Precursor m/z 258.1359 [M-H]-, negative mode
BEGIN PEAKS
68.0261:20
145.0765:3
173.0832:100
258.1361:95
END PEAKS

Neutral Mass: 259.1433
Formula: C13H17N5O
Fragments: 173.0832 C9H9N4-; 145.0765 C9H9N2-; 68.0261 C2H2N3-
Smiles: CC(CN)C(=O)Nc1cccc(Cn2cncn2)c1
Instrument: Bruker timsTOF Pro 2
Collision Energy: 20/40/60 eV combined
Ccs: 165.2
